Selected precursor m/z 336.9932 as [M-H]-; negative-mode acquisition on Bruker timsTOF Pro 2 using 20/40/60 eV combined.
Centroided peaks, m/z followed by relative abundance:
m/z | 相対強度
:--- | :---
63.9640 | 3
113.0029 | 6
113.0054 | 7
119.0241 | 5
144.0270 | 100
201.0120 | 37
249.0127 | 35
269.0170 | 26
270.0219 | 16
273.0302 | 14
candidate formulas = C8H14Cl2F2N4S2 (-0.1 ppm), C11H9F3N2O3S2 (-0.6 ppm), C10H6ClF3N4O4 (-7.4 ppm); 122 CHNOPSFCl formulas within 10 ppm
formula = C11H9F3N2O3S2
smiles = O=S1(=O)CC(c2nc(-c3ccsc3)no2)C(C(F)(F)F)C1
